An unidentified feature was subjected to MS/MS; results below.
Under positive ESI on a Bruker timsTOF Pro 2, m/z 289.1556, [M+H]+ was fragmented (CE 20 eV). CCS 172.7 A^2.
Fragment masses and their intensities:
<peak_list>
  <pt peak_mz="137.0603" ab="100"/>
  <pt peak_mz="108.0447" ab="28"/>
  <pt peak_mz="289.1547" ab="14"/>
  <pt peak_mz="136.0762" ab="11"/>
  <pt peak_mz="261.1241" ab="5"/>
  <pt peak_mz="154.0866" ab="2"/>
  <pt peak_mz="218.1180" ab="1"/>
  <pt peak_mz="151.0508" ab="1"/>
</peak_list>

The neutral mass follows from [M+H]+ as 289.1556 - 1.0073 = 288.1483 Da.
A 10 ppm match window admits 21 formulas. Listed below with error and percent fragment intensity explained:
C13H21FN2O4 -0.7 ppm, 98%
C9H20N8OS +0.9 ppm, 99%
C16H20N2O3 +3.2 ppm, 100%
C11H21ClN6O +6.2 ppm, 99%
C10H21N6O2P +6.8 ppm, 100%
Equal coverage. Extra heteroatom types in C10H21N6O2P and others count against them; C16H20N2O3 stands (+3.2 ppm, RDBE 8).
Peak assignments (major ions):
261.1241 C14H17N2O3+, loss of ethylene (C2H4)
137.0603 C8H9O2+, loss of C8H12N2O
136.0762 C8H10NO+, loss of C8H11NO2
108.0447 C6H6NO+, loss of C10H15NO2
What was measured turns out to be CCOc1ncccc1CNC(=O)c1c(C)oc(C)c1C, i.e. C16H20N2O3.
